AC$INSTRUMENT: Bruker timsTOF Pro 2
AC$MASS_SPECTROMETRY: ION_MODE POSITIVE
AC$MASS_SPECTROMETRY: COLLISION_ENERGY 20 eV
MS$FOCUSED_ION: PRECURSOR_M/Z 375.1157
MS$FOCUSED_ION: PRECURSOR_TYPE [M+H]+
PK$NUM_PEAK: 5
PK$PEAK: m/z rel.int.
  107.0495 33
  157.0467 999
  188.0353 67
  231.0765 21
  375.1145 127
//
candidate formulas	C19H16F2N2O4 (+1.6 ppm), C19H19FN2O3S (-4.3 ppm), C10H19F5N2O7 (-7.5 ppm), C25H14N2O2 (+7.7 ppm); 138 CHNOPSFCl formulas within 10 ppm
formula	C19H16F2N2O4
fragments	157.0467 C8H7F2O+, 107.0495 C7H7O+
diagnostic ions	107.0495 = hydroxybenzyl
smiles	CN(Cc1ccc(OC(F)F)cc1)C(=O)c1ccc2c(c1)C(=O)N(C)C2=O
